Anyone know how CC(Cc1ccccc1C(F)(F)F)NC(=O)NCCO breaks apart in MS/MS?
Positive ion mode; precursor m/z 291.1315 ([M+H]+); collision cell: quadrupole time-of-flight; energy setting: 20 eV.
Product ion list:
strong (above 30% of base peak): 164.087, 184.094, 291.132
medium (5-30%): 159.042, 187.073, 167.067
weak (below 5%): 147.061, 144.081, 271.126, 273.121, 204.100
Ion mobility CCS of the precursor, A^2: 157.1
